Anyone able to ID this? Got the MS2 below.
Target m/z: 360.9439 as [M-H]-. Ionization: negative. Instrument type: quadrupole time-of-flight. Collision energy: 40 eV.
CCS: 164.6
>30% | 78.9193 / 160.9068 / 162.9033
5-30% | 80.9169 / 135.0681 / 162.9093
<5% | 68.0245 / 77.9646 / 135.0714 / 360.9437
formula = C10H11BrN4O2S2
smiles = O=S(=O)(NC1CCCn2ncnc21)c1sccc1Br
